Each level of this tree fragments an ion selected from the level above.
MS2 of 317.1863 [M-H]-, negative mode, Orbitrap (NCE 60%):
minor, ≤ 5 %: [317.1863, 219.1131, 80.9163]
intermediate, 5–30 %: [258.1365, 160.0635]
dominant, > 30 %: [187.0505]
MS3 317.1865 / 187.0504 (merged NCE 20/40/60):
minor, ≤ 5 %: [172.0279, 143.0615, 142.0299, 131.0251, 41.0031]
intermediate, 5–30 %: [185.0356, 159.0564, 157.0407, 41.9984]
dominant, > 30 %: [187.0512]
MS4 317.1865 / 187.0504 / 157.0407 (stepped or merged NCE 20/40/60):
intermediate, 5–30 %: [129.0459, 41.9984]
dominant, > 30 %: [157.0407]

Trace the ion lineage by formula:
C18H25N2O3-, minus C8H18O gives C10H7N2O2-, minus CH2O gives C9H5N2O-
Formula	C18H26N2O3
Smiles	COCCN1C(=O)CCc2cc(NC(=O)CC(C)(C)C)ccc21
Name	N-[1-(2-METHOXYETHYL)-2-OXO-1,2,3,4-TETRAHYDROQUINOLIN-6-YL]-3,3-DIMETHYLBUTANAMIDE
